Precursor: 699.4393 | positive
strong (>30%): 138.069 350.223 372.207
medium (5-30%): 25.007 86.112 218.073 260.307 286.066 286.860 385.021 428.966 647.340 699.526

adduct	[2M+H]+
neutral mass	349.2166
formula	C19H28FN3O2
smiles	Cc1cc(NCC(=O)N2CCC(C(=O)N(C)C(C)C)CC2)ccc1F
instrument	Bruker timsTOF Pro 2
collision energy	60 eV
ccs	258.6
